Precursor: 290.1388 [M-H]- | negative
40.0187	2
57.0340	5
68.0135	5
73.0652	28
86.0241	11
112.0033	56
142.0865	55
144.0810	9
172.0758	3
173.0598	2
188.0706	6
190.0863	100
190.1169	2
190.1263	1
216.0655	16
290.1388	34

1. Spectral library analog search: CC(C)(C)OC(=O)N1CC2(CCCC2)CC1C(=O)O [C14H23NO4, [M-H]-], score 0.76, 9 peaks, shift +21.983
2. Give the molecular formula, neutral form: C16H21NO4
3. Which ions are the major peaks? 190.0863 C11H12NO2-, 142.0865 C7H12NO2-, 112.0033 C4H2NO3-
4. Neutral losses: C5H8O2 (a Boc group, as isobutene + CO2) to 190.0863
5. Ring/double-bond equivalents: 7
6. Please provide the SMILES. CC(C)(C)OC(=O)N1CC(c2ccccc2)CC1C(=O)O
7. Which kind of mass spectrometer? Orbitrap ID-X
8. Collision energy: 30% (normalized)
